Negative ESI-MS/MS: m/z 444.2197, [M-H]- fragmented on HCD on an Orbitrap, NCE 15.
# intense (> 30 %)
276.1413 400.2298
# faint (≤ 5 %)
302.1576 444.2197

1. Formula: C25H35NO4S
2. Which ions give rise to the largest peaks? 400.2298 C24H34NO2S-
3. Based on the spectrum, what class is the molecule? Thiophene carboxylic acids and derivatives
4. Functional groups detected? carboxylic acid, amide, alcohol, thiophene, alkyne
5. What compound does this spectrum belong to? Lomibuvir
6. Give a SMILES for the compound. CC1CCC(C(=O)N(c2cc(C#CC(C)(C)C)sc2C(=O)O)C2CCC(O)CC2)CC1
